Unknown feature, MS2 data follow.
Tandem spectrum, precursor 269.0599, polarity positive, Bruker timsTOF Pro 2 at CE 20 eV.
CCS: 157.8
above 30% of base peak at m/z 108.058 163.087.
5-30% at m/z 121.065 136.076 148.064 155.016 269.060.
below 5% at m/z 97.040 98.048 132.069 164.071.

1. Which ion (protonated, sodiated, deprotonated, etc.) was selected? [M+H]+
2. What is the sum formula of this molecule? C11H12N2O4S
3. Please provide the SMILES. O(C)c1ccc(S(=O)(=O)Cc2noc(C)n2)cc1
